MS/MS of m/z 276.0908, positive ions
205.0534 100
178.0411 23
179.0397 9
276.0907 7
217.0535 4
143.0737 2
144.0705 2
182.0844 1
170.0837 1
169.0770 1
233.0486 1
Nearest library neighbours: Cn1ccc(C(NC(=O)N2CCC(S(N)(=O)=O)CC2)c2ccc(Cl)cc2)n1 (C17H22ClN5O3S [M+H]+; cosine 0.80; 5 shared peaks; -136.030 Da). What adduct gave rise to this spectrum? [M+H]+. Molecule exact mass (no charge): 275.0825. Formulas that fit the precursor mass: C10H15FN3O3P (+0.1 ppm), C14H14ClN3O (+3.6 ppm), C9H19F2NO2S2 (+3.6 ppm), C12H10FN5O2 (+6.1 ppm); 30 CHNOPSFCl formulas within 10 ppm. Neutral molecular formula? C14H14ClN3O. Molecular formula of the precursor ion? C14H15ClN3O+. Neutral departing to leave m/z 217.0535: C2H5NO. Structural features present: lactam, benzene ring, pyridine, aryl chloride. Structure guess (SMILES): CN1CCC(Nc2ccnc3ccc(Cl)cc23)C1=O. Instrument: Bruker timsTOF Pro 2. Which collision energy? 40 eV.
